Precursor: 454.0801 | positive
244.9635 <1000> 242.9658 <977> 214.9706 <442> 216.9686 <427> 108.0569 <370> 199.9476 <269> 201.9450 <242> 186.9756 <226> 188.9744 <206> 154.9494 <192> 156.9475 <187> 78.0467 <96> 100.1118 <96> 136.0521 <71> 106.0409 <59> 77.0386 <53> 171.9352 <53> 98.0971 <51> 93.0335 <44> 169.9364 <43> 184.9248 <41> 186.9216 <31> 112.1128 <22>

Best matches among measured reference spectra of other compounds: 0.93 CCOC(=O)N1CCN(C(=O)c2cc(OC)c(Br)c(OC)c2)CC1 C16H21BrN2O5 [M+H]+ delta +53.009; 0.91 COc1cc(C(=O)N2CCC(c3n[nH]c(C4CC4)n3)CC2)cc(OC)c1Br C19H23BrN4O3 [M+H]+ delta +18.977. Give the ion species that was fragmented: [M+H]+. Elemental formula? C19H24BrN3O3S. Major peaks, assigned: 242.9658 C9H8BrO3+, 214.9706 C8H8BrO2+, 186.9756 C7H8BrO+. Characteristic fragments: 77.0386 = phenyl. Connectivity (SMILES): COc1cc(C(=O)Nc2nc(CN3CCCC(C)C3)cs2)cc(OC)c1Br. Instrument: Bruker timsTOF Pro 2. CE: 60 eV. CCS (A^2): 209.4.
